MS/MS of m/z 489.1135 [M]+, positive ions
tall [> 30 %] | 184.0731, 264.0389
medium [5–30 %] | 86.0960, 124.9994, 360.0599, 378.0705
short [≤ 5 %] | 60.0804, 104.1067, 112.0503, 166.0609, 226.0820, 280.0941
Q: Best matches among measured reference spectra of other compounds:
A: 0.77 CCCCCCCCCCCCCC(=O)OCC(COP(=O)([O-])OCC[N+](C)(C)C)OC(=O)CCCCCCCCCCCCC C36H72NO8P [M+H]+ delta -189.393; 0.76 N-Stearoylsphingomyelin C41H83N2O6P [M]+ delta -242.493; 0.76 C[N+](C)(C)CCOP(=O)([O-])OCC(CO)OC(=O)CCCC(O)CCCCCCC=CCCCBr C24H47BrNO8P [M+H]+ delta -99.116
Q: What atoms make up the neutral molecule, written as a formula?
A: C14H27N4O11P2+
Q: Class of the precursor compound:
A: Pyrimidine ribonucleotides
Q: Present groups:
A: alcohol; quaternary ammonium; phosphate; pyrimidine
Q: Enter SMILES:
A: C[N+](C)(C)CCOP(=O)(O)OP(=O)(O)OCC1OC(n2ccc(N)nc2=O)C(O)C1O
Q: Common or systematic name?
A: CDP-choline
Q: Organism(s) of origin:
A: Homo sapiens, Caenorhabditis elegans
Q: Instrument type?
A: Orbitrap ID-X
Q: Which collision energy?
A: stepped or merged NCE 20/30/60
